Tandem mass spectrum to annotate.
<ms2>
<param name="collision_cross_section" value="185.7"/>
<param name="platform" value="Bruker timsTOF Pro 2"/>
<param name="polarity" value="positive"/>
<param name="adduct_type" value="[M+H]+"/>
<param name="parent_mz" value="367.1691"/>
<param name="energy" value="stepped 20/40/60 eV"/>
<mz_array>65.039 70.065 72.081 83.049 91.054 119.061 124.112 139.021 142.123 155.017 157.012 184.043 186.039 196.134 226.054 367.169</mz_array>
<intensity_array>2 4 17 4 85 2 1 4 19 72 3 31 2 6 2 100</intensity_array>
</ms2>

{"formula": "C18H26N2O4S", "groups": "amide; sulfonamide; benzene ring", "smiles": "Cc1ccc(S(=O)(=O)NCCC(=O)N(CC2CCOC2)C2CC2)cc1"}
